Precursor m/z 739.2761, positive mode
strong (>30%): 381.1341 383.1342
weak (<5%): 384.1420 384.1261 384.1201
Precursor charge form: [2M+Na]+. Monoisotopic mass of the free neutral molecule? 358.1448. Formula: C20H23ClN2O2. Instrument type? Bruker timsTOF Pro 2. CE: 40 eV. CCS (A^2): 276.2.
